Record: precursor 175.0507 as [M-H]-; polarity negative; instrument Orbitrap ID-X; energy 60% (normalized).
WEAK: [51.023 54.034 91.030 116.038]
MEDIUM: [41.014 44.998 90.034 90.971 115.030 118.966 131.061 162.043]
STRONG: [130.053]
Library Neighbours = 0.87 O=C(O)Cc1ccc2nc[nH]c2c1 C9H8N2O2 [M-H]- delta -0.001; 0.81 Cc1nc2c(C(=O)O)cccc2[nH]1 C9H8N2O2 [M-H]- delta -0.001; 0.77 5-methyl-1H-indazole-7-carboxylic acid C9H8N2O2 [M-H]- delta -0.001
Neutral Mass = 176.0586
Candidate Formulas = C4H9ClN6 (+1.4 ppm), C9H8N2O2 (-3.4 ppm)
Formula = C9H8N2O2
Neutral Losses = CO2 (carbon dioxide) to 131.061
Groups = carboxylic acid, pyridine, imidazole
Smiles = n1cc2ccc(C(=O)O)c(C)n2c1
